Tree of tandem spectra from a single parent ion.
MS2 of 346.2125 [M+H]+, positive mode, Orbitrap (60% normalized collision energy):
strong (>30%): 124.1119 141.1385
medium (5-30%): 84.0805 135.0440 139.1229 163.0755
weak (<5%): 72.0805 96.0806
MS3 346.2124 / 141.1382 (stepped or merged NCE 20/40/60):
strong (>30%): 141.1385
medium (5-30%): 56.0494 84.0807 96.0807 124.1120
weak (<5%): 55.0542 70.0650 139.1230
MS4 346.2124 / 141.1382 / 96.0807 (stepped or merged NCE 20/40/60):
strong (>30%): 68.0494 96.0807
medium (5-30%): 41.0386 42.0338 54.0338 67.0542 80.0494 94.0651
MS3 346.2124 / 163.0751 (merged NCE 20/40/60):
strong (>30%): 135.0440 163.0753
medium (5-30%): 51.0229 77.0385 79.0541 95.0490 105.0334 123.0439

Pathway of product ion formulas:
C19H28N3O3+, minus C11H11NO3 gives C8H17N2+, minus C2H7N gives C6H10N+
C19H28N3O3+, minus C9H17N3O gives C10H11O2+
{"formula": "C19H27N3O3", "smiles": "N12CCCC1CN(C(=O)NCc1ccc3c(c1)OCCCO3)C(C)C2"}
